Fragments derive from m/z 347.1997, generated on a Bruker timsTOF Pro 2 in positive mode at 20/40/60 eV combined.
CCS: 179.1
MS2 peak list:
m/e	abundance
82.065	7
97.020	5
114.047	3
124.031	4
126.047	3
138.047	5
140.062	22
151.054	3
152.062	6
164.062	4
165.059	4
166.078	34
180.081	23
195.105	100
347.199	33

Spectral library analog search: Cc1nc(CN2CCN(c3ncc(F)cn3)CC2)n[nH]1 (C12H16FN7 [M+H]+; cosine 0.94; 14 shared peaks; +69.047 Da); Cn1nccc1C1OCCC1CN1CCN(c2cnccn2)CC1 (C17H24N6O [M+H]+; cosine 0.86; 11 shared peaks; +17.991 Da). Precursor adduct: [M+H]+. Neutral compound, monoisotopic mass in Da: 346.1917. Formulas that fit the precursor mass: C17H23FN6O (+2.0 ppm), C13H28F2N2O6 (+2.5 ppm), C9H27FN8O3S (+3.9 ppm), C19H32ClFS (+7.8 ppm), C19H26N2O4 (+9.1 ppm); 37 CHNOPSFCl formulas within 10 ppm. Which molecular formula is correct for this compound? C17H23FN6O. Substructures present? tertiary amine, piperazine, pyrazole, pyrimidine, aryl fluoride. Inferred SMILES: Cn1nccc1C1OCCC1CN1CCN(c2ncc(F)cn2)CC1. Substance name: 5-fluoro-2-(4-{[(2R,3S)-2-(1-methyl-1H-pyrazol-5-yl)oxolan-3-yl]methyl}piperazin-1-yl)pyrimidine.
